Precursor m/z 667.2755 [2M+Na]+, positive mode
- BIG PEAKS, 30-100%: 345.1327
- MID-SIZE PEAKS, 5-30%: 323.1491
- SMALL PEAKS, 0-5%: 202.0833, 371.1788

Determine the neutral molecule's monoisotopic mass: 322.1430. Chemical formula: C18H18N4O2. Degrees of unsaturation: 12. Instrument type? Bruker timsTOF Pro 2. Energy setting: 40 eV. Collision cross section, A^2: 245.8.
